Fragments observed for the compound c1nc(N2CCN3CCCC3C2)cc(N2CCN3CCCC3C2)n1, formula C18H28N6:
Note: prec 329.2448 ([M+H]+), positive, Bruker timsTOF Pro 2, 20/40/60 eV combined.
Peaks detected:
82.0650 29 C5H8N+
84.0806 23 C5H10N+
96.0809 32 C6H10N+
98.0965 27 C6H12N+
108.0809 27 C7H10N+
110.0967 279 C7H12N+
122.0712 75 C6H8N3+
125.1076 30 C7H13N2+
149.0824 20 C7H9N4+
163.0989 58 C8H11N4+
176.1175 40 C10H14N3+
177.1157 25 C9H13N4+
220.1568 57 C11H18N5+
232.1567 60 C12H18N5+
246.1722 290 C13H20N5+
284.1872 30 C16H22N5+
327.2286 35
329.2452 999 C18H29N6+
